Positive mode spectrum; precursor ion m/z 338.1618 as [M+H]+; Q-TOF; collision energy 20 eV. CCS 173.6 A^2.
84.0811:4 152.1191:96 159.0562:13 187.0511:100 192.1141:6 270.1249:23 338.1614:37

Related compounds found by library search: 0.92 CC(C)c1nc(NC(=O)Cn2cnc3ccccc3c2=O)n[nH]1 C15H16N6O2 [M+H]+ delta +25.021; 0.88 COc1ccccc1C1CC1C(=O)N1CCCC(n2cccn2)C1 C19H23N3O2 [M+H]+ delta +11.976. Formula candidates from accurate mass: C11H24F4N3O2P (+0.9 ppm), C10H21ClFN9O (+1.1 ppm), C18H19N5O2 (+1.9 ppm), C13H20ClN9 (+4.5 ppm); 38 CHNOPSFCl formulas within 10 ppm. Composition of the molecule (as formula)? C18H19N5O2. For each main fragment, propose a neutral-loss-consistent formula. 270.1249 C15H16N3O2+; 187.0511 C10H7N2O2+; 152.1191 C8H14N3+. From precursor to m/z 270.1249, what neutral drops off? C3H4N2. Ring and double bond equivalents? 12. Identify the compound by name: 3-(2-oxo-2-{2-[(1H-pyrazol-1-yl)methyl]pyrrolidin-1-yl}ethyl)-3,4-dihydroquinazolin-4-one. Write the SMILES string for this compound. O=C(Cn1cnc2ccccc2c1=O)N1CCCC1Cn1cccn1.
